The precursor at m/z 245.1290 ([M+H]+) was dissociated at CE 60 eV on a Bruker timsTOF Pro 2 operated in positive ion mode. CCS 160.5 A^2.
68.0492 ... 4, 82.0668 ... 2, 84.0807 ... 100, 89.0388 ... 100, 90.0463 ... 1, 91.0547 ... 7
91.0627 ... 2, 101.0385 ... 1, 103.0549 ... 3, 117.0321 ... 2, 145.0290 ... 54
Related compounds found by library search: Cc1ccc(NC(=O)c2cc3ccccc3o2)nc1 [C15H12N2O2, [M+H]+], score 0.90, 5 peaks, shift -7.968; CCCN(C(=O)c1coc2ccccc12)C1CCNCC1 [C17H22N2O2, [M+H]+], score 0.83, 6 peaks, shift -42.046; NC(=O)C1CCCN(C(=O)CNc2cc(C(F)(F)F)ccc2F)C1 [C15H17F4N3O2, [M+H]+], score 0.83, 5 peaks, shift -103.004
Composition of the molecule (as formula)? C14H16N2O2
Interpret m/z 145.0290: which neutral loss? C5H12N2
Identify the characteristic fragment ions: 84.0807 = tetrahydropyridinium (piperidine type)
Calc. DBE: 8
Assigned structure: O=C(NC1CCCNC1)c1cc2ccccc2o1
